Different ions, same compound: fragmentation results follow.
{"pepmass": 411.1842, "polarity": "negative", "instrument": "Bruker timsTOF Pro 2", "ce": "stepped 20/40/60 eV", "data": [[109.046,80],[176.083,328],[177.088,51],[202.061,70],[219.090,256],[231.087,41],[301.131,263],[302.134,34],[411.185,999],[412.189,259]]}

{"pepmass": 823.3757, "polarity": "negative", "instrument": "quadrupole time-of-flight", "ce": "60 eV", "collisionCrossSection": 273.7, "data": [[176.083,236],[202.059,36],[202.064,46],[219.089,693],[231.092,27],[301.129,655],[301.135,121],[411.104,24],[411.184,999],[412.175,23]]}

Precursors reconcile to 412.1915 from 411.1842 as [M-H]-, 412.1915 from 823.3757 as [2M-H]-.
FORMULA: C22H25FN4O3
FRAGMENTS: from the [2M-H]- precursor, 411.184 C22H24FN4O3-, 219.089 C10H11N4O2-, 176.083 C9H10N3O-
SMILES: Cc1nc2cc(=O)[nH]n2c(C)c1CC(=O)N1CCC(O)(Cc2ccc(F)cc2)CC1
